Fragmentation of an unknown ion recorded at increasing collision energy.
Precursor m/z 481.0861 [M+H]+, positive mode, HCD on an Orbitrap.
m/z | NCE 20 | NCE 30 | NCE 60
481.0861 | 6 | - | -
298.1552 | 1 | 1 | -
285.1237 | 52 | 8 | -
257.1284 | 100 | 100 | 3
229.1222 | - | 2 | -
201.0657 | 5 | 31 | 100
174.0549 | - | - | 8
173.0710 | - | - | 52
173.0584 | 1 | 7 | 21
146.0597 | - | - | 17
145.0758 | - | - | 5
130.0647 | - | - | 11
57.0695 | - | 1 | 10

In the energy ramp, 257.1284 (C15H17N2O2+) starts as the base peak and 201.0657 (C11H9N2O2+) ends as it.
Which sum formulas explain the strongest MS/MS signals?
257.1284 C15H17N2O2+, 201.0657 C11H9N2O2+, 173.0710 C10H9N2O+
Deduce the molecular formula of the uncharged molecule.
C23H21BrN4O3
Structure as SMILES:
CCCCOc1ccc(-c2ccc(=O)n(Cc3nc(-c4ccccc4Br)no3)n2)cc1
Exam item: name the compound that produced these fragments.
2-{[3-(2-BROMOPHENYL)-1,2,4-OXADIAZOL-5-YL]METHYL}-6-(4-BUTOXYPHENYL)-2,3-DIHYDROPYRIDAZIN-3-ONE
